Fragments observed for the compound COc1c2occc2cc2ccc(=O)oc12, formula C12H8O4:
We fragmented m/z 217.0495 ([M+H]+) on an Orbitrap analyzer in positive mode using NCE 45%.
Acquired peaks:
Abundant: [161.059	174.031 [C10H6O3+]	202.026 [C11H6O4+]]
Less abundant: [97.007	115.054	118.041	146.036]
